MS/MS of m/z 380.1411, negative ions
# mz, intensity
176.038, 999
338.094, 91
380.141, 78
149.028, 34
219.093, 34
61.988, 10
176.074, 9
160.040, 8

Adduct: [M-H]-
Candidate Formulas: C21H20FN3O3 (-1.3 ppm), C10H22F3N5O7 (+3.3 ppm), C14H26ClFN5O2P (-3.4 ppm); 46 CHNOPSFCl formulas within 5 ppm
Formula: C21H20FN3O3
Groups: amide; ketone; benzene ring; pyrazole; aryl fluoride
Smiles: CCCOc1cn(-c2ccc(F)cc2)nc1C(=O)Nc1cccc(C(C)=O)c1
Instrument: Orbitrap ID-X
Collision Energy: NCE 30
